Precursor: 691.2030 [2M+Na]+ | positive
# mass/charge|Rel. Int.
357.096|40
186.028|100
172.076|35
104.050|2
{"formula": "C18H14N4O3", "precursor_ion": "C36H28N8NaO6+", "fragments": "357.096 C18H14N4NaO3+; 186.028 C7H5N3NaO2+; 172.076 C11H10NO+", "groups": "benzene ring; pyridine", "smiles": "c1(=O)onc(-c2ccccn2)n1Cc1nc(-c2ccccc2)oc1C", "instrument": "Bruker timsTOF Pro 2", "collision_energy": "60 eV", "ccs": "247.2"}
